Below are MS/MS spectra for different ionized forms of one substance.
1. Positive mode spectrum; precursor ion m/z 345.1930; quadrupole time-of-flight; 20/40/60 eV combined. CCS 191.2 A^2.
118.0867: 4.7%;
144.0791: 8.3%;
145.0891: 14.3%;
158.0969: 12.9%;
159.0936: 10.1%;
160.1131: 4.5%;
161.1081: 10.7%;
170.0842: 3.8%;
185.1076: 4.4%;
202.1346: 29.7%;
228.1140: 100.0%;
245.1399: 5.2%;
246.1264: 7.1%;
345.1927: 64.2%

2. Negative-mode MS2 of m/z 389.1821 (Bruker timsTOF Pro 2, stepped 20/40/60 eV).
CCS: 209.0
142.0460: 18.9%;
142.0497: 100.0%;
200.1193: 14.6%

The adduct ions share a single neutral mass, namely 344.1857 from 345.1930 as [M+H]+, 344.1839 from 389.1821 as [M+HCOO]-.
formula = C18H24N4O3
fragments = from the [M+HCOO]- precursor, 200.1193 C12H14N3-; 142.0497 C6H8NO3-
smiles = Cc1cc(C)cc(-n2nc(NC(=O)NC3(CO)CCOC3)cc2C)c1
